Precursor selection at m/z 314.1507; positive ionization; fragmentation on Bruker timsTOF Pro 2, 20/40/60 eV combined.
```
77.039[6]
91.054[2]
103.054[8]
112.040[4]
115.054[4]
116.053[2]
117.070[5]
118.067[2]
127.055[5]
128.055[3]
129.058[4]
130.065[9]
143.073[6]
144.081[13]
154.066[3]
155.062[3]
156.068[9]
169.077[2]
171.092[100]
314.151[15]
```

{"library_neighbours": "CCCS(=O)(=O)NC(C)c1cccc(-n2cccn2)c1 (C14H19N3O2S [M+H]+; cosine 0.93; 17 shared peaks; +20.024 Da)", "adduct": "[M+H]+", "formula": "C17H19N3O3", "fragments": "171.092 C11H11N2+; 156.068 C10H8N2+; 144.081 C10H10N+", "smiles": "COC(=O)C1CC1C(=O)NC(C)c1cccc(-n2cccn2)c1"}
